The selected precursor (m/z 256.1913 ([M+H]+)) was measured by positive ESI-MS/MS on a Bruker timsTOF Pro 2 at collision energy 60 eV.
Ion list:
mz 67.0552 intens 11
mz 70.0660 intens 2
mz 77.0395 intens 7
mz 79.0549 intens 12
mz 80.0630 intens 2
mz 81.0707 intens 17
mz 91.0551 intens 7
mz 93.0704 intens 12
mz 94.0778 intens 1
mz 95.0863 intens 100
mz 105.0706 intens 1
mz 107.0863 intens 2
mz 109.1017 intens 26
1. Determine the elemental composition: C14H25NO3
2. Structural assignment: COC(C)(CO)CNC(=O)CC1CC2CCC1C2
3. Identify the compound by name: 2-{bicyclo[2.2.1]heptan-2-yl}-N-(3-hydroxy-2-methoxy-2-methylpropyl)acetamide
